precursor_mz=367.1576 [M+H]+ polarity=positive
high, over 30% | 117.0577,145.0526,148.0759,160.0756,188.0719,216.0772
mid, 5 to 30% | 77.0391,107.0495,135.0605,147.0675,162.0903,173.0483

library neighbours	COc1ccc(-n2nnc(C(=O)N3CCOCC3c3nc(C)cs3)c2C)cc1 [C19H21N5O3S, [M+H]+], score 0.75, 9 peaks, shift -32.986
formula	C20H19FN4O2
precursor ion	C20H20FN4O2+
fragments	216.0772 C11H10N3O2+; 160.0756 C10H10NO+; 135.0605 C9H8F+
smiles	COc1cccc(-n2nnc(C(=O)NC3CC3c3cccc(F)c3)c2C)c1
instrument	Bruker timsTOF Pro 2
collision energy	stepped 20/40/60 eV
ccs	194.0
